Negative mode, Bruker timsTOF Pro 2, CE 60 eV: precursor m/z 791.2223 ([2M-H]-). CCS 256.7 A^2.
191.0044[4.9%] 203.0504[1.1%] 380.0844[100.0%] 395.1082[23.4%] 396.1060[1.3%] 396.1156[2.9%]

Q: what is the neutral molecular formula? C21H20N2O4S
How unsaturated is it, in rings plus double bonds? 13
Canonical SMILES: COc1cccc(-c2nc(C(=O)N3CCc4ccc(O)cc4C3)cs2)c1OC
Compound: 2-[2-(2,3-dimethoxyphenyl)-1,3-thiazole-4-carbonyl]-1,2,3,4-tetrahydroisoquinolin-7-ol
